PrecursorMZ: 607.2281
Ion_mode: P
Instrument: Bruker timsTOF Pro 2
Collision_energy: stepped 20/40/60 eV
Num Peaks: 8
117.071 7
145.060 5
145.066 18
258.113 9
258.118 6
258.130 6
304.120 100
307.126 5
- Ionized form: [2M+H]+
- Deduce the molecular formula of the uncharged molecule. C16H17NO5
- Fragment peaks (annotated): 304.120 C16H18NO5+, 258.113 C15H16NO3+, 145.066 C10H9O+, 117.071 C9H9+
- SMILES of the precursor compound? CC(C(=O)N1CCOC(C(=O)O)C1)c1cc2ccccc2o1
